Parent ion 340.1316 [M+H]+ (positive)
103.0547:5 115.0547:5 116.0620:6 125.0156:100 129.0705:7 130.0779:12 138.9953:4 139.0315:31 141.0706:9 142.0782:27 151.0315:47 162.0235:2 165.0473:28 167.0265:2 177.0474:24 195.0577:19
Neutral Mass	339.1237
Formula	C17H22ClNO4
Precursor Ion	C17H23ClNO4+
Diagnostic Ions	125.0156 = chlorobenzyl
Rdbe	7
Smiles	CCCC(NC(=O)C1(c2ccccc2Cl)CCOCC1)C(=O)O
Instrument	Bruker timsTOF Pro 2
Collision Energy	40 eV
Ccs	170.4
